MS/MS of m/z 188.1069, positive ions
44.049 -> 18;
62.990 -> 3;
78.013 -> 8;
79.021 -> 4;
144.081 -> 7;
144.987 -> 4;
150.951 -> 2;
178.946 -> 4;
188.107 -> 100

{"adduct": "[M+H-H2O]+", "neutral_mass": "205.1103", "formula": "C12H15NO2", "fragments": "144.081 C10H10N+, 44.049 C2H6N+", "smiles": "c1ccc(C2CNCC(C(=O)O)C2)cc1", "instrument": "Orbitrap ID-X", "collision_energy": "NCE 20%"}
